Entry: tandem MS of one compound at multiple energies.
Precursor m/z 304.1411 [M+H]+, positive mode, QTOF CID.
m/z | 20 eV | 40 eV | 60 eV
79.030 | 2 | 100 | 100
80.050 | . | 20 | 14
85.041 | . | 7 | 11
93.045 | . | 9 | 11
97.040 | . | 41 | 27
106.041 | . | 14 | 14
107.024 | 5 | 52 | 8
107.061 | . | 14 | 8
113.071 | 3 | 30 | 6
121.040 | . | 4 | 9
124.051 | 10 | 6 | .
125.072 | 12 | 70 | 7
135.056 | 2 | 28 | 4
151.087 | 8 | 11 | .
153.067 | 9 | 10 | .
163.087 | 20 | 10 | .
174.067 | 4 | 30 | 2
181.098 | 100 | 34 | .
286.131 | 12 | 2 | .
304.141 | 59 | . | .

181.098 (C9H13N2O2+) dominates at low energy and 79.030 (C4H3N2+) at high energy.
{"fragments": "286.131 C14H16N5O2+; 181.098 C9H13N2O2+; 174.067 C9H8N3O+; 163.087 C9H11N2O+; 151.087 C8H11N2O+; 135.056 C7H7N2O+; 125.072 C6H9N2O+; 113.071 C5H9N2O+", "formula": "C14H17N5O3", "smiles": "CCn1cc(OC2COCC2NC(=O)c2cnccn2)cn1"}
